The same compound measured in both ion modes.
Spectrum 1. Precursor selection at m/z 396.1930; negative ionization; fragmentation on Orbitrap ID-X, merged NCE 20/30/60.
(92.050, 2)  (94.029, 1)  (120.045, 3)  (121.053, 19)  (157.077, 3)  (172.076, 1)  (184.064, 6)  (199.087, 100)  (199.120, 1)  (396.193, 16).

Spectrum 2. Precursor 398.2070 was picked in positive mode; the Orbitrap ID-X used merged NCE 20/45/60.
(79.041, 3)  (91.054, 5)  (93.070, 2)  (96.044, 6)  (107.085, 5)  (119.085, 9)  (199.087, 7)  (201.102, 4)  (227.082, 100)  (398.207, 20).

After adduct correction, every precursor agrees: 397.2003 from 396.1930 as [M-H]-, 397.1997 from 398.2070 as [M+H]+.
{"formula": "C22H27N3O4", "fragments": "from the [M+H]+ precursor, 227.082 C13H11N2O2+; 199.087 C12H11N2O+; 119.085 C9H11+; 107.085 C8H11+; 96.044 C5H6NO+", "smiles": "Cc1cc(Oc2ccncc2)ccc1NC(=O)NCC12CCC(CO)(CC1)OC2"}
